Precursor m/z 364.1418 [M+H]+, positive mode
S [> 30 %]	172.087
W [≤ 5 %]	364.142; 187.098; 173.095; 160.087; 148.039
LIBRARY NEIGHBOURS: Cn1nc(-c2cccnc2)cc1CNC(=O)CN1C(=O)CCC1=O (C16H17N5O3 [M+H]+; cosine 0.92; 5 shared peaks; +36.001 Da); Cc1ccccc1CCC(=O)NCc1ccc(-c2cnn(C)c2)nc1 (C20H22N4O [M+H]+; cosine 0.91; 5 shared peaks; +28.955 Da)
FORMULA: C19H17N5O3
FRAGMENTS: 187.098 C10H11N4+, 172.087 C10H10N3+, 160.087 C9H10N3+
SMILES: Cn1nc(-c2cccnc2)cc1CNC(=O)Cn1c(=O)oc2ccccc21
INSTRUMENT: Orbitrap ID-X
COLLISION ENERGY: 45% (normalized)
